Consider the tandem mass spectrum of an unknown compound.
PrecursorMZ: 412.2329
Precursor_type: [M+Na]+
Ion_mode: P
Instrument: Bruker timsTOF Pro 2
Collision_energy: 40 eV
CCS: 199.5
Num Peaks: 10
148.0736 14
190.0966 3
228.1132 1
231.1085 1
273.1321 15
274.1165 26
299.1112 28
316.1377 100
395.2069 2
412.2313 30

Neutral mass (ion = [M+Na]+): 412.2329 - 22.9892 = 389.2437 Da.
With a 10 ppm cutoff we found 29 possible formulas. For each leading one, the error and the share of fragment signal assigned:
C18H36N3O4P -1.7 ppm, 85%
C20H31N5O3 +2.5 ppm, 100%
C18H33F2N5S +3.1 ppm, 91%
C18H28FN9 -3.8 ppm, 92%
C19H35NO7 +6.0 ppm, 85%
Under C20H31N5O3, m/z 273.1321 reads as C12H18N4NaO2+; under C18H28FN9 it has no valid formula.
Fragments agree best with C20H31N5O3, which has 8 rings plus double bonds and a +2.5 ppm error.
Peak-by-peak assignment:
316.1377 C13H19N5NaO3+, loss of C7H12
299.1112 C13H16N4NaO3+, loss of C7H15N
273.1321 C12H18N4NaO2+, loss of C8H13NO
148.0736 C7H11NNaO+, loss of C13H20N4O2
The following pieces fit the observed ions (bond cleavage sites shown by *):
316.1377 *c1noc(CC2CCCN(C(=O)C3(NC(N)=O)CC3)C2)n1
299.1112 *C(=O)NC1(C(=O)N2CCCC(Cc3nc(*)no3)C2)CC1
273.1321 *NC1(C(=O)N2CCCC(Cc3nc(*)no3)C2)CC1
148.0736 *CC1CCCN(C(*)=O)C1
What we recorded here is (1-{3-[(3-cycloheptyl-1,2,4-oxadiazol-5-yl)methyl]piperidine-1-carbonyl}cyclopropyl)urea, with formula C20H31N5O3 and SMILES NC(=O)NC1(C(=O)N2CCCC(Cc3nc(C4CCCCCC4)no3)C2)CC1.
